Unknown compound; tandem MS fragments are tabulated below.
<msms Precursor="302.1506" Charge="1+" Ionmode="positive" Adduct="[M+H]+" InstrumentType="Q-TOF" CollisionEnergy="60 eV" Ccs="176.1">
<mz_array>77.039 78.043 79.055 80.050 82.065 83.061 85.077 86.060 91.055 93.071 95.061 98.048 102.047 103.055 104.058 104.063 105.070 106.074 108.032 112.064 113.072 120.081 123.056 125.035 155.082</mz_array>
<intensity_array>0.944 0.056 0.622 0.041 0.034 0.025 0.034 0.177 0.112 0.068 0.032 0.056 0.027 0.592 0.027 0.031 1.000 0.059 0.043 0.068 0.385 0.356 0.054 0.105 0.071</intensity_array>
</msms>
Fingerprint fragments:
77.039 = phenyl
Deduce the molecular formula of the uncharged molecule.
C16H19N3O3
What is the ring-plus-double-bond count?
9
What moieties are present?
amide; benzene ring
Annotation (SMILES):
Cc1ccc(C)c(NC(=O)C(=O)N(C)c2c(C)noc2C)c1
Can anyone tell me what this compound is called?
N-(3,5-dimethyl-1,2-oxazol-4-yl)-N'-(2,5-dimethylphenyl)-N-methylethanediamide
